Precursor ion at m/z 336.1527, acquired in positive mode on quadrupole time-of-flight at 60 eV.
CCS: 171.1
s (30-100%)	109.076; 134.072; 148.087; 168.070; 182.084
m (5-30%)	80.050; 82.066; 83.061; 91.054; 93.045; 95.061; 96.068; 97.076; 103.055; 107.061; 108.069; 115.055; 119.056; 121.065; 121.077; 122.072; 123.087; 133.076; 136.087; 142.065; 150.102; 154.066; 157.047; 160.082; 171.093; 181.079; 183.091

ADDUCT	[M+H]+
CANDIDATE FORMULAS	C14H20F3N3O3 (-0.8 ppm), C17H19F2N3O2 (+2.7 ppm), C17H22FN3OS (-4.0 ppm), C12H22FN5O3S (+8.0 ppm), C15H18F5N3 (+10.0 ppm); 45 CHNOPSFCl formulas within 10 ppm
FORMULA	C17H19F2N3O2
RDBE	9
NAME	2-[3-(difluoromethoxy)phenyl]-4-(3,6-dimethylpyrazin-2-yl)morpholine
SMILES	Cc1cnc(C)c(N2CCOC(c3cccc(OC(F)F)c3)C2)n1
